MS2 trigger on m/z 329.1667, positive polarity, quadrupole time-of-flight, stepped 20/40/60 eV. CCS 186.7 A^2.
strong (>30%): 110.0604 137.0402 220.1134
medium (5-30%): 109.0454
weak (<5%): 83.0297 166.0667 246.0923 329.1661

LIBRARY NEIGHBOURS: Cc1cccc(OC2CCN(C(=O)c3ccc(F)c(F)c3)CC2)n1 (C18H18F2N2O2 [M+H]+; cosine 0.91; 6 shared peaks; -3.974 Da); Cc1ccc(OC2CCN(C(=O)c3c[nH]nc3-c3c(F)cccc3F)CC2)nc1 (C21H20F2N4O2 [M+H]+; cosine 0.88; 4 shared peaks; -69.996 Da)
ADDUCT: [M+H]+
CANDIDATE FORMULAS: C10H24N4O8 (0.0 ppm), C16H22F2N2O3 (-1.3 ppm), C19H21FN2O2 (+2.2 ppm), C18H26ClFO2 (-3.4 ppm), C12H18F2N8O (+6.9 ppm); 42 CHNOPSFCl formulas within 10 ppm
FORMULA: C19H21FN2O2
SMILES: Cc1ccc(F)c(C(=O)N2CCC(Oc3ccncc3C)CC2)c1
